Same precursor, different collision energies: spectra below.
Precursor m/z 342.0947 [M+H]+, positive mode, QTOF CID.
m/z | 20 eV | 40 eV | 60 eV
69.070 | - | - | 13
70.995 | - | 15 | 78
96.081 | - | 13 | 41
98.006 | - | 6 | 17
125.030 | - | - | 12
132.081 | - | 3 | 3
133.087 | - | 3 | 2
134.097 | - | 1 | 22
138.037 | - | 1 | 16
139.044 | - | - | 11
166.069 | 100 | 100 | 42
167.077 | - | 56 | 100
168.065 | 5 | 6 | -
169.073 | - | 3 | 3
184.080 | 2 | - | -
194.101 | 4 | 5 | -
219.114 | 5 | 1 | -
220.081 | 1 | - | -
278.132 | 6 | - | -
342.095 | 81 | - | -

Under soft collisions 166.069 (C9H12NS+) leads; under hard collisions 167.077 (C9H13NS+) leads.
1. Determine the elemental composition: C14H19N3O3S2
2. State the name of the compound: 5-{1-[(2-cyclopentyl-1,3-thiazol-4-yl)methanesulfonyl]ethyl}-3-methyl-1,2,4-oxadiazole
3. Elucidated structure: Cc1noc(C(C)S(=O)(=O)Cc2csc(C3CCCC3)n2)n1
